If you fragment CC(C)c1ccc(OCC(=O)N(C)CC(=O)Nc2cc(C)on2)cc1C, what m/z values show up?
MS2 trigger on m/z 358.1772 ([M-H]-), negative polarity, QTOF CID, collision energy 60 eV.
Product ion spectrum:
intense (> 30 %):
97.041 112.052 149.098
moderate (5–30 %):
82.029 96.033 133.067 162.129
faint (≤ 5 %):
82.018 95.027 168.076
CCS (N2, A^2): 194.9
